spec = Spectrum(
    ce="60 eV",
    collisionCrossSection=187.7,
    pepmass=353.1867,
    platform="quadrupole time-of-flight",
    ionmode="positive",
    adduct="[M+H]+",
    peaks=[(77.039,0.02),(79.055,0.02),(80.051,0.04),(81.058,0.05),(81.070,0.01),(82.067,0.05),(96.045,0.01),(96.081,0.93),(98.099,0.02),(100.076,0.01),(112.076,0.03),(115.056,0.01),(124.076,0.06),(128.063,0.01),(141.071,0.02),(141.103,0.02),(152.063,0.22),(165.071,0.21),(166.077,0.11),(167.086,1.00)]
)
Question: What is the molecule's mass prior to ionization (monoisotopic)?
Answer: 352.1787
Question: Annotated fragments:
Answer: 167.086 C13H11+; 166.077 C13H10+; 165.071 C13H9+; 152.063 C12H8+; 124.076 C7H10NO+; 96.081 C6H10N+; 82.067 C5H8N+; 81.058 C5H7N+
Question: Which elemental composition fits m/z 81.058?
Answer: C5H7N+
Question: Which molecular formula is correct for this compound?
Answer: C21H24N2O3
Question: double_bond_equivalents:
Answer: 11
Question: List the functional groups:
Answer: amide; alcohol; benzene ring; piperidine
Question: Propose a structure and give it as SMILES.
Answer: NC(=O)CC1(O)CCCN(C(=O)Cc2ccc(-c3ccccc3)cc2)C1
